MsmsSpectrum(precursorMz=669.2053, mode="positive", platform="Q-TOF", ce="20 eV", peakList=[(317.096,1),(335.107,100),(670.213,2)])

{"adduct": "[2M+H]+", "formula": "C16H18N2O4S"}
